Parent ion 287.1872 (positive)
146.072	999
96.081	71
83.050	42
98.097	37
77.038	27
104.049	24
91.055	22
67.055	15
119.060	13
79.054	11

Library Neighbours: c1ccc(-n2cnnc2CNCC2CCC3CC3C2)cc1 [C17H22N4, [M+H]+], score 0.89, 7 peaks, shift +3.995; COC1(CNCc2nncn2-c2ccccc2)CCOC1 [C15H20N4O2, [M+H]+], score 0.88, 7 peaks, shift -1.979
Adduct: [M+H]+
Neutral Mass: 286.1794
Formula: C16H22N4O
Fragments: 146.072 C8H8N3+, 98.097 C6H12N+, 96.081 C6H10N+, 83.050 C5H7O+
Diagnostic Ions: 77.038 = phenyl
Name: [(3-ethoxycyclobutyl)methyl][(4-phenyl-4H-1,2,4-triazol-3-yl)methyl]amine
Smiles: CCOC1CC(CNCc2nncn2-c2ccccc2)C1
Instrument: Bruker timsTOF Pro 2
Collision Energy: 40 eV
Ccs: 167.6
